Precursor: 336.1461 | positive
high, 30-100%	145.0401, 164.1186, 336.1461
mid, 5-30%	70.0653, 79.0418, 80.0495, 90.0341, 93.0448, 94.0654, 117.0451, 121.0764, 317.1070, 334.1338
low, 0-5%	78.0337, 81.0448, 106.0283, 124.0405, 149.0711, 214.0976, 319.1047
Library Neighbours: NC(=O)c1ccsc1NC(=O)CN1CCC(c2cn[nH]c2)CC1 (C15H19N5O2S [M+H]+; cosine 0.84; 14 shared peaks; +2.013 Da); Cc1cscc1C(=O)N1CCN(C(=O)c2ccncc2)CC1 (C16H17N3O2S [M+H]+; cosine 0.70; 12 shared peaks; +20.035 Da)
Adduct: [M+H]+
Formula: C18H17N5O2
Smiles: O=C(c1ccncc1)N1CCN(C(=O)c2ccc3[nH]ncc3c2)CC1
Name: 5-[4-(pyridine-4-carbonyl)piperazine-1-carbonyl]-1H-indazole
Instrument: Bruker timsTOF Pro 2
Collision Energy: stepped 20/40/60 eV
Ccs: 188.3
